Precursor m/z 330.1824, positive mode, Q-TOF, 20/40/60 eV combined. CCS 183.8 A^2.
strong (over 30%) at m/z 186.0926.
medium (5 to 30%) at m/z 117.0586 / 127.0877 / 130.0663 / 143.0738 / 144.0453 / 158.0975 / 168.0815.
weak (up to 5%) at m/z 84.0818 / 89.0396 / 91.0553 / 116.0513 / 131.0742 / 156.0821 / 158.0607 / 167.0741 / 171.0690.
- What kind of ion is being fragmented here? [M+H]+
- exact_mass_neutral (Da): 329.1739
- Formula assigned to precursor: C18H24N3O3+
- Fragment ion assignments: 186.0926 C12H12NO+, 127.0877 C6H11N2O+, 117.0586 C8H7N+
- Peak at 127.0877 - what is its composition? C6H11N2O+
- Which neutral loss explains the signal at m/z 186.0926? C6H12N2O2
- Write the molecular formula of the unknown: C18H23N3O3
- From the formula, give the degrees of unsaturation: 9
- Substructure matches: ester, urea, benzene ring, indole, pyrrolidine
- Structure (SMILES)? CCCn1c(C(=O)OCC2CCCN2C(N)=O)cc2ccccc21
